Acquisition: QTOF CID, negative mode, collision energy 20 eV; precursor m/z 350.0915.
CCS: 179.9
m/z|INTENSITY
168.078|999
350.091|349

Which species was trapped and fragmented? [M-H]-. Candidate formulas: C16H18ClN3O4 (+0.5 ppm), C15H23Cl2NO4 (-4.7 ppm), C12H14ClN9O2 (+8.2 ppm); 96 CHNOPSFCl formulas within 10 ppm. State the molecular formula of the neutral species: C16H18ClN3O4. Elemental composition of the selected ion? C16H17ClN3O4-. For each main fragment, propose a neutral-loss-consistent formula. 168.078 C7H10N3O2-. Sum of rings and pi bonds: 9. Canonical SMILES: COc1ccc(Cl)cc1CC(=O)N1CCCC(c2n[nH]c(=O)o2)C1.
